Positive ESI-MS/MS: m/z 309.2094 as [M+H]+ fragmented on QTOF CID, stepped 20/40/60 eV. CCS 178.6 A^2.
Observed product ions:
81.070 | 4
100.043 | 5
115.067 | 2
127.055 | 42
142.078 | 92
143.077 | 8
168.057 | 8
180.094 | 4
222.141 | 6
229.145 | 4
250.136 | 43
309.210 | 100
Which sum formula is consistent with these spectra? C16H25FN4O. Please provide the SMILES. C1(C(=O)NC(C)C)CCCC(Nc2ncnc(CC)c2F)C1.
